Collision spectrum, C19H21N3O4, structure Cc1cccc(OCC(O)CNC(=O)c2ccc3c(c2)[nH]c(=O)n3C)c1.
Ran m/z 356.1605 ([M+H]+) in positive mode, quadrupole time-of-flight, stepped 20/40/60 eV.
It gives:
- >30%: 147.056 [C8H7N2O+], 175.051 [C9H7N2O2+]
- 5-30%: 119.061 [C7H7N2+]
- <5%: 92.050, 248.103 [C12H14N3O3+]
